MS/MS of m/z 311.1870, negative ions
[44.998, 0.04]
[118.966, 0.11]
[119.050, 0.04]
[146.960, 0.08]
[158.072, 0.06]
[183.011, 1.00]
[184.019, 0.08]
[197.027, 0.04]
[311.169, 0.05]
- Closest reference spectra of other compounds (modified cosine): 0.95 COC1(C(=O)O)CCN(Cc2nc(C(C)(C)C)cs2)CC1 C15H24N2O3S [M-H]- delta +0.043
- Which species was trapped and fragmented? [M-H]-
- Possible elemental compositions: C8H22F2N10O (-1.1 ppm), C14H29FO6 (-1.7 ppm), C18H24N4O (-2.4 ppm), C12H29ClN4O3 (+4.7 ppm); 11 CHNOPSFCl formulas within 5 ppm
- Which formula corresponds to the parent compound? C18H24N4O
- Instrument: Orbitrap ID-X
- Which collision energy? NCE 60
